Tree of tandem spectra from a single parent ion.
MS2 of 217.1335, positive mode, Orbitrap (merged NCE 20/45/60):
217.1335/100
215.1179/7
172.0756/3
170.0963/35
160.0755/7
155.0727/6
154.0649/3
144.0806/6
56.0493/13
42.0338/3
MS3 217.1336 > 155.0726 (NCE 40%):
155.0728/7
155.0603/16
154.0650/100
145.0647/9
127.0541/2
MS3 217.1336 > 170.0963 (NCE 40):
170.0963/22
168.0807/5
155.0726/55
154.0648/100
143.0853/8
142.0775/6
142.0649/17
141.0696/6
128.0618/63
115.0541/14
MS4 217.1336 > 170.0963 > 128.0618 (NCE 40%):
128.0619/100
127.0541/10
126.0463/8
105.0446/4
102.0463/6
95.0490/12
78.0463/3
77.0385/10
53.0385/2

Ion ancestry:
C13H17N2O+ -(C2H8NO)-> C11H9N+
C13H17N2O+ -(CH5NO)-> C12H12N+ -(C2H4N)-> C10H8+
1. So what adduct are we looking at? [M+H]+
2. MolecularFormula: C13H16N2O
3. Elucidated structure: Cc1ccc2c(c1)C1(CCNCC1)C(=O)N2
4. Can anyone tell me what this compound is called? 5-Methylspiro[indoline-3,4'-piperidin]-2-one
